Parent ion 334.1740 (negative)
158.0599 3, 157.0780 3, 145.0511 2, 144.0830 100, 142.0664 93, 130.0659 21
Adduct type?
[M-H]-
Possible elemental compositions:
C18H23F2N3O (+1.1 ppm), C11H20F3N9 (+5.7 ppm), C17H31Cl2NO (+9.0 ppm), C16H25N5OS (+9.8 ppm); 28 CHNOPSFCl formulas within 10 ppm
Which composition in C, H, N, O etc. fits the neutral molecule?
C18H23F2N3O
Moieties:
amide, tertiary amine, benzene ring, indole, piperidine
Proposed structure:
Cc1ccc2c(CC(=O)NC3CCN(CC(F)F)CC3)c[nH]c2c1
Which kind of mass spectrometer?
Bruker timsTOF Pro 2
Energy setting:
60 eV
Collision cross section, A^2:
175.1
